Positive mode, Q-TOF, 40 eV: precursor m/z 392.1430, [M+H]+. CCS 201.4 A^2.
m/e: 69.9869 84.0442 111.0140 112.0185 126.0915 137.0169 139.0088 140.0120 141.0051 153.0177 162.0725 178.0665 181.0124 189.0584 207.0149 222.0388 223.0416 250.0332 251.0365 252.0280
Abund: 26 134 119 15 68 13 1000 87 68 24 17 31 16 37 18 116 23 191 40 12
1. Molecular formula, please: C19H22FN3O3S
2. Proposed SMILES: Cc1nc(COc2ccc(F)cc2)sc1C(=O)NC1CCN(C(C)C)C1=O
3. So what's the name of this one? 2-[(4-fluorophenoxy)methyl]-4-methyl-N-[2-oxo-1-(propan-2-yl)pyrrolidin-3-yl]-1,3-thiazole-5-carboxamide
